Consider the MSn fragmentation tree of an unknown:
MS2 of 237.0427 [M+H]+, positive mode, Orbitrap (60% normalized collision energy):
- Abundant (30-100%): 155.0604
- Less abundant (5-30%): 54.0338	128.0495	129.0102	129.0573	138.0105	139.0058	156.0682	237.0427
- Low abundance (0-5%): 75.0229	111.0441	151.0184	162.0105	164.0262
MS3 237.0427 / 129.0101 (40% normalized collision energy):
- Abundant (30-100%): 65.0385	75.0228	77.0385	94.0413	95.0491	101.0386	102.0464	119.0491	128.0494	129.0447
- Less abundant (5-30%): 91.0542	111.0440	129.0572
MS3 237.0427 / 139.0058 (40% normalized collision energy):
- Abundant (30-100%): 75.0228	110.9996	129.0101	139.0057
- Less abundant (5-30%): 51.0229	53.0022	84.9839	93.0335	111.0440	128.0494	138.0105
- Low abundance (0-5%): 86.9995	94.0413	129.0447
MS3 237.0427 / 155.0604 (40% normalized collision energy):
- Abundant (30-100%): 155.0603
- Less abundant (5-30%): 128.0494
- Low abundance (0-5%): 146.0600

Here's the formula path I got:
C11H10ClN2O2+, minus CH3ClO2 gives C10H7N2+
formula	C11H9ClN2O2
smiles	Cc1cn(-c2ccccc2Cl)nc1C(=O)O
